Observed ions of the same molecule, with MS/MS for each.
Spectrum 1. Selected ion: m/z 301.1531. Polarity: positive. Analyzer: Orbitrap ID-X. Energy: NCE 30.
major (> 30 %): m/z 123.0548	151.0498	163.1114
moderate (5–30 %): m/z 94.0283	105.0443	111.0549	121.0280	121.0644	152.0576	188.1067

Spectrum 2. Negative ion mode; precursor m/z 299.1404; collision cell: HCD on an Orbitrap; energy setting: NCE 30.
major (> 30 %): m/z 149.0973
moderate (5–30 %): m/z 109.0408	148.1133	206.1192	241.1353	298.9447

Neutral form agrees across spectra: 300.1458 from 301.1531 as [M+H]+; 300.1477 from 299.1404 as [M-H]-.
Formula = C17H20N2O3
Fragments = from the [M-H]- precursor, 241.1353 C15H17N2O-; 206.1192 C12H16NO2-; 149.0973 C10H13O-; 148.1133 C10H14N-; 109.0408 C5H5N2O-
Smiles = CCCCc1ccc(OCC(=O)NN=Cc2ccco2)cc1
